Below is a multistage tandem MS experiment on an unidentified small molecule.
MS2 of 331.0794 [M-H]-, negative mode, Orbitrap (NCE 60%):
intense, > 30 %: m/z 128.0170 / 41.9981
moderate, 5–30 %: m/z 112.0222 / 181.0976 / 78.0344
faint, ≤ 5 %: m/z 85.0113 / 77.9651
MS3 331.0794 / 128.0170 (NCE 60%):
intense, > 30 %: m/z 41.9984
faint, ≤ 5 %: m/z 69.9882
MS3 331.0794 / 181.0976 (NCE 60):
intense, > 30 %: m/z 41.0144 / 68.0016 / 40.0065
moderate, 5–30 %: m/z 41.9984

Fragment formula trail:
C13H19N2O4S2-, minus C8H13NO3S gives C5H6NOS-
FORMULA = C13H20N2O4S2
SMILES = Cc1nc(S(=O)(=O)NC(=O)CCC2CCOCC2)sc1C
